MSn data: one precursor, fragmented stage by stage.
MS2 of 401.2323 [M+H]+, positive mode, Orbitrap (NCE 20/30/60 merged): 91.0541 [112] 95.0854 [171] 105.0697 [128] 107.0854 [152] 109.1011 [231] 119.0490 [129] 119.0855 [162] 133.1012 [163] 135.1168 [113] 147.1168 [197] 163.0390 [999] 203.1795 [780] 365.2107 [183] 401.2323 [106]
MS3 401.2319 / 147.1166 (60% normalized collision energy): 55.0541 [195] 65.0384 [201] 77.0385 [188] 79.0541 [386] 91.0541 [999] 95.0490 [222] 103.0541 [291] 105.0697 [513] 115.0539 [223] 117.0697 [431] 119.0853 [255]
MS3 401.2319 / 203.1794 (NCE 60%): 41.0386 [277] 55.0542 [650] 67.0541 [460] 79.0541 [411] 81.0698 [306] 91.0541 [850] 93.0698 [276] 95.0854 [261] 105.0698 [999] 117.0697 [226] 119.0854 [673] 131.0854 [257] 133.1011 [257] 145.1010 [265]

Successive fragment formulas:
C24H33O5+, minus C13H18O5 gives C11H15+
C24H33O5+, minus C9H10O5 gives C15H23+
Formula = C24H32O5
Class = Phenylpropanoids and polyketides > Coumarins and derivatives
Name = 7-[(2,6-dihydroxy-2,5,5,8a-tetramethyl-3,4,4a,6,7,8-hexahydro-1H-naphthalen-1-yl)methoxy]chromen-2-one
Smiles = CC1(O)CCC2C(C)(C)C(O)CCC2(C)C1COc1ccc2ccc(=O)oc2c1
Main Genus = Ferula
